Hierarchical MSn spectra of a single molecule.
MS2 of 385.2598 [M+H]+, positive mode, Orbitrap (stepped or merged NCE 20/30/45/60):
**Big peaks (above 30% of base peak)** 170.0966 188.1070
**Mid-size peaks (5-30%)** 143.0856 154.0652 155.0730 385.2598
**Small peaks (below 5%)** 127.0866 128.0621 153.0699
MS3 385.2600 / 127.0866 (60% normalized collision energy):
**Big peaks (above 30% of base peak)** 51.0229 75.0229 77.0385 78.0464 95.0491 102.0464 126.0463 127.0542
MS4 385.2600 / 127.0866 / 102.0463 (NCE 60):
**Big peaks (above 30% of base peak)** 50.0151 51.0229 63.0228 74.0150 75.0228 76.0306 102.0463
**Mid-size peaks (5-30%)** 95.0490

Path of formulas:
C22H33N4O2+, minus C16H22N2O gives C6H11N2O+
{"formula": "C22H32N4O2", "smiles": "Cc1ccc(N2CCCC2)c(C(=O)NC2CCN(C3CCN(C)C3=O)CC2)c1"}
